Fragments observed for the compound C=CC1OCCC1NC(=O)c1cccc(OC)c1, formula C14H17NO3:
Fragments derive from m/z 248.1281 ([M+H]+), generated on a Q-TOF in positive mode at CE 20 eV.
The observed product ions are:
96.0817 5
97.0656 3
107.0499 6
135.0447 100
152.0715 3
248.1289 25
CCS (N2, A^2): 155.5
